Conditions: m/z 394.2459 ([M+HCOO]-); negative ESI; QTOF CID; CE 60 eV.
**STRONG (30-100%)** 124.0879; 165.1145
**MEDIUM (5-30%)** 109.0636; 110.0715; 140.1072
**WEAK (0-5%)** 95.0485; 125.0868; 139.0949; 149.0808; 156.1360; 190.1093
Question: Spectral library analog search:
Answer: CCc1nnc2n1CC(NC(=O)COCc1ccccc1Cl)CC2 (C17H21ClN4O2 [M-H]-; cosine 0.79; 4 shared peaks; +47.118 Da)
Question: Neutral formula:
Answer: C18H31N5O2
Question: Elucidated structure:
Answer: CCc1nc2n(n1)CC(NC(=O)NCC(C)(O)C1CCCCC1)CC2
